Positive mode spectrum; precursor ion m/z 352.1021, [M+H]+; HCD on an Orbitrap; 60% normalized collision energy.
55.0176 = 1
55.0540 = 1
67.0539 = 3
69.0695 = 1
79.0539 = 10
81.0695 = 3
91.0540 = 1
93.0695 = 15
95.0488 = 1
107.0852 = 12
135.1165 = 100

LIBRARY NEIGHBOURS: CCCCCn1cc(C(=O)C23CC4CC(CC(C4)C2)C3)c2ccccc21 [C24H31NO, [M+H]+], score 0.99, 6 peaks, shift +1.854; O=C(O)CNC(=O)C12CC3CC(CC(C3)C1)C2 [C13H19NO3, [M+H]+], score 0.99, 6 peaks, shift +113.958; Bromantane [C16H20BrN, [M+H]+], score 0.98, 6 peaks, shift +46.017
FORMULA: C16H22BrN3O
SMILES: O=C(CCn1cc(Br)cn1)NC12CC3CC(CC(C3)C1)C2
